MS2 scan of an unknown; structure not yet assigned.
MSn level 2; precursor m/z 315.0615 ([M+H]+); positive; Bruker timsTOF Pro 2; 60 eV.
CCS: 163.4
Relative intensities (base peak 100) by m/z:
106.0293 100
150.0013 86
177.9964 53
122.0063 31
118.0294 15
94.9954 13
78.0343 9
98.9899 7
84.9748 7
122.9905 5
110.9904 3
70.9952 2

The [M+H]+ assignment implies a neutral mass of 315.0615 - 1.0073 = 314.0542 Da.
Mass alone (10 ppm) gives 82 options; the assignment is C13H12F2N2O3S, error +1.8 ppm, RDBE 8.
Proposed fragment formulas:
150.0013 C7H4NOS+, loss of C6H9F2NO2
122.0063 C6H4NS+, loss of C7H9F2NO3
118.0294 C4H5FNO2+, loss of C9H8FNOS
Formula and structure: C13H12F2N2O3S; c1cocc1-c1nc(C(=O)N2CCOC(C(F)F)C2)cs1
